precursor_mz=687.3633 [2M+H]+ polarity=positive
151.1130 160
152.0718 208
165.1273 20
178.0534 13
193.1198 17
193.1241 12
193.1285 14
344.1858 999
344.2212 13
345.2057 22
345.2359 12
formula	C20H25NO4
smiles	O=C(CC12CC3CC(CC(O)(C3)C1)C2)Nc1cccc2c1OCCO2
instrument	Bruker timsTOF Pro 2
collision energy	60 eV
ccs	255.2
